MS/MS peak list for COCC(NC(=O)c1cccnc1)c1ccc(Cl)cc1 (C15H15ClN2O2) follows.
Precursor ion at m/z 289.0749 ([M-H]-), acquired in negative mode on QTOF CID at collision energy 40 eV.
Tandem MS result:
>30% at m/z 78.0358 [C5H4N-] 120.0454 [C7H6NO-].
5-30% at m/z 178.0044 257.0457.
<5% at m/z 92.0529 242.0236.
CCS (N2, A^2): 169.6
